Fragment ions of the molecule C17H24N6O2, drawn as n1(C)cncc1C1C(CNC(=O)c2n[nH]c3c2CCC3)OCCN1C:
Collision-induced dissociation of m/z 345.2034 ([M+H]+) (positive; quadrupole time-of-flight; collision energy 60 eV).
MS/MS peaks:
strong (>30%): 135.0560 125.0716 112.0762
medium (5-30%): 154.0981 109.0764 97.0759 96.0686 96.0447 95.0607 84.0448 83.0605
weak (<5%): 137.0712 123.0930 123.0556 82.0656 77.0394
Ion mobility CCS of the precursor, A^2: 182.0
